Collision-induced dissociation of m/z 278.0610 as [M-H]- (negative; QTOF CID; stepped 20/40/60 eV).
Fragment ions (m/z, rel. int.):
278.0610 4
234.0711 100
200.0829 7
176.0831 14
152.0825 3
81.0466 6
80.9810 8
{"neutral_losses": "CO2 (carbon dioxide) to 234.0711", "formula": "C12H13N3O3S", "smiles": "CCn1nc(C)cc1C(=O)Nc1cc(C(=O)O)cs1", "name": "5-(1-ethyl-3-methyl-1H-pyrazole-5-amido)thiophene-3-carboxylic acid"}
